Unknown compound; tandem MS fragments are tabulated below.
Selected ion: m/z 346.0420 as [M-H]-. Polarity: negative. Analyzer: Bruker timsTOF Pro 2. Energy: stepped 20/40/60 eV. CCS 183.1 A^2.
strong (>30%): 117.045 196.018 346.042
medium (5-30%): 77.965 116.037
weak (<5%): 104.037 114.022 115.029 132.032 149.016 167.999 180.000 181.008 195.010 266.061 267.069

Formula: C16H14ClN3O2S
Smiles: c1(Cl)ccc2c(c1)CCC2Nc1ccc(S(N)(=O)=O)cc1C#N
